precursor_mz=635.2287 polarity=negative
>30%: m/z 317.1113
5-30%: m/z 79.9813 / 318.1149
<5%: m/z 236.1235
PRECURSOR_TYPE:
[2M-H]-
Give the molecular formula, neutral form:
C12H22N4O2S2
Which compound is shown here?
[1-(3-tert-butyl-1,2,4-thiadiazol-5-yl)piperidin-4-yl]methanesulfonamide
Resolved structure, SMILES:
CC(C)(C)c1nsc(N2CCC(CS(N)(=O)=O)CC2)n1
Which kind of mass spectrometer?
Bruker timsTOF Pro 2
CE:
20/40/60 eV combined
Collision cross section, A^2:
269.3
